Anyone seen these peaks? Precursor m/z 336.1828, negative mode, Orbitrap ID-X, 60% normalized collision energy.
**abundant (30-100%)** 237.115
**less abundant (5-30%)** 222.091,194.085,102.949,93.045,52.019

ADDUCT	[M-H]-
FORMULA	C19H23N5O
FRAGMENTS	237.115 C14H13N4-, 222.091 C13H10N4-, 52.019 C3H2N-
SMILES	CCCCNC(=O)Cc1c(C)nc2nc(-c3ccccc3)nn2c1C
NAME	N-BUTYL-2-{5,7-DIMETHYL-2-PHENYL-[1,2,4]TRIAZOLO[1,5-A]PYRIMIDIN-6-YL}ACETAMIDE
